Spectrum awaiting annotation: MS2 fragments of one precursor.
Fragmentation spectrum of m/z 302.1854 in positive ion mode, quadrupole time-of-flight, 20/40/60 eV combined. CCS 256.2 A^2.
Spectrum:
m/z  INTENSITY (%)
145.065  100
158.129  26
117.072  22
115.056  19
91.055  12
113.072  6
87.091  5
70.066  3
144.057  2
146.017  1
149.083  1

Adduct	[M+H]+
Neutral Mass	301.1790
Precursor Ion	C17H24N3O2+
Diagnostic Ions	70.066 = pyrrolinium (proline/pyrrolidine immonium)
Formula	C17H23N3O2
Smiles	CCNC(=O)N1CCC(NC(C)c2cc3ccccc3o2)C1
